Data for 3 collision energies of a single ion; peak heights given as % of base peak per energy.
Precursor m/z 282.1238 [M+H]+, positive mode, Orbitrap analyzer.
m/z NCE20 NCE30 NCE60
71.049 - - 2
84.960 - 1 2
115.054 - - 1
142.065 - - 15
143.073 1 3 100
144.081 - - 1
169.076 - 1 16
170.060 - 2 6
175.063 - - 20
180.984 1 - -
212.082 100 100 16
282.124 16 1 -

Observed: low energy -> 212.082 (C12H10N3O+) base peak; high energy -> 143.073 (C10H9N+) base peak.
Propose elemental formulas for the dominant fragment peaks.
212.082 C12H10N3O+; 143.073 C10H9N+; 142.065 C10H8N+
State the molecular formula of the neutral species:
C16H15N3O2
Annotated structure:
Cc1ccnc2ccc(-c3nc(C4CCCO4)no3)cc12
